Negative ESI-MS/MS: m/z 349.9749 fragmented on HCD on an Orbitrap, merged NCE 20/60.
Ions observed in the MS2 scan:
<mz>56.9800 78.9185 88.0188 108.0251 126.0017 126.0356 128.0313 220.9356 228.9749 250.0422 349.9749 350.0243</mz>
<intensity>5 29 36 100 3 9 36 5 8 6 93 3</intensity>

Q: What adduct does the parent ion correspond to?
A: [M-H]-
Q: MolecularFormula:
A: C14H8BrF2N3O
Q: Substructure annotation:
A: ketone; aniline nitrogen; benzene ring; pyridine; aryl fluoride; aryl bromide
Q: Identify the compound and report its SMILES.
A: Nc1ccc(F)c(C(=O)c2c[nH]c3ncc(Br)cc23)c1F
